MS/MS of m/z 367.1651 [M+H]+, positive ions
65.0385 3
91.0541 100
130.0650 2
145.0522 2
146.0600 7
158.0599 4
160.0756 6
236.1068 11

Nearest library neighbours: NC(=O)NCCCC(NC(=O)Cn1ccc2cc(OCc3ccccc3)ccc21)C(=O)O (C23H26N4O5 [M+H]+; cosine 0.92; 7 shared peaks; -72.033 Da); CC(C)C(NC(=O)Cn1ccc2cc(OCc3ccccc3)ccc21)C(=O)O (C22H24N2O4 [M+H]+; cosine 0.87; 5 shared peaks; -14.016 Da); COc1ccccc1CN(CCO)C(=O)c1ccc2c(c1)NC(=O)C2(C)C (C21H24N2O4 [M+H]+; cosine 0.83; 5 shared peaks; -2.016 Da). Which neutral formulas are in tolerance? C21H22N2O4 (-0.4 ppm), C8H25Cl2FN10O (+1.2 ppm), C14H28ClN4O3P (-2.5 ppm); 43 CHNOPSFCl formulas within 5 ppm. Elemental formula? C21H22N2O4. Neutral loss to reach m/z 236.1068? C5H9NO3. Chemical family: Amino acids, peptides, and analogues. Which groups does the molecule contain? carboxylic acid, amide, benzene ring, indole. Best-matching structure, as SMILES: CC(NC(=O)CCn1ccc2ccc(OCc3ccccc3)cc21)C(=O)O. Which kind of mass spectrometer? Orbitrap ID-X. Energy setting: 60% (normalized).
